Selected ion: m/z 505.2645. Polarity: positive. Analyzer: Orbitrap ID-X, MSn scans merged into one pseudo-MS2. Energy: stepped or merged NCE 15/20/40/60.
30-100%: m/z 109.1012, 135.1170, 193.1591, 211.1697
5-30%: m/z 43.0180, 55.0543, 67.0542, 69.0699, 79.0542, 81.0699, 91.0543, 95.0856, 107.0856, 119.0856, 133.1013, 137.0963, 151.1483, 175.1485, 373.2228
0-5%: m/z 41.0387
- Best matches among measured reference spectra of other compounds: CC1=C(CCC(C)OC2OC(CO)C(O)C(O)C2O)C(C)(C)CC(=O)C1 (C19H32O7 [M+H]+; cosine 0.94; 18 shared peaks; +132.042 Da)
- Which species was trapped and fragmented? [M+H]+
- What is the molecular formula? C24H40O11
- Major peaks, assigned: 211.1697 C13H23O2+; 135.1170 C10H15+; 109.1012 C8H13+
